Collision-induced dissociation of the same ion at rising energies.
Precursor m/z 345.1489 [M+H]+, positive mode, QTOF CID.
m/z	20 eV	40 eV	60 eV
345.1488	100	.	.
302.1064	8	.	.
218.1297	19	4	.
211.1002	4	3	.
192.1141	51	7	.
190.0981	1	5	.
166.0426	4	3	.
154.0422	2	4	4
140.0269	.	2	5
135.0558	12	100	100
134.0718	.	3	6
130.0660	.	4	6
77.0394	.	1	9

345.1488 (C18H22ClN4O+) is most intense at low collision energy but is overtaken by 135.0558 (C7H7N2O+) at high collision energy.
1. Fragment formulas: 218.1297 C12H16N3O+, 135.0558 C7H7N2O+
2. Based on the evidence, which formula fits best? C18H21ClN4O
3. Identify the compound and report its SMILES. O=C(c1n[nH]c2c1CCC2)N1CCCN(c2ccccc2Cl)CC1
